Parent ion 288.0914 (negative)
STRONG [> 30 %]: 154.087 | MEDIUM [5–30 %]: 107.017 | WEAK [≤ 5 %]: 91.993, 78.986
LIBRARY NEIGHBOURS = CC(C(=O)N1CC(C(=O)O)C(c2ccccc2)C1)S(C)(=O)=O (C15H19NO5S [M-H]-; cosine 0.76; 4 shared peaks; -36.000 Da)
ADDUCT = [M-H]-
CANDIDATE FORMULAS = C12H19NO5S (+1.0 ppm), C10H21F2NO2S2 (+1.7 ppm), C18H12FN3 (-9.9 ppm), C12H20ClN3OS (-10.0 ppm); 38 CHNOPSFCl formulas within 10 ppm
FORMULA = C12H19NO5S
FRAGMENTS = 154.087 C8H12NO2-; 107.017 C3H7O2S-; 78.986 CH3O2S-
GROUPS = carboxylic acid, amide, sulfone
SMILES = CC(C(=O)NC1C2CCC(C2)C1C(=O)O)S(C)(=O)=O
NAME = rac-(1R,2S,3R,4S)-3-(2-methanesulfonylpropanamido)bicyclo[2.2.1]heptane-2-carboxylic acid
INSTRUMENT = Bruker timsTOF Pro 2
COLLISION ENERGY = 40 eV
CCS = 165.0
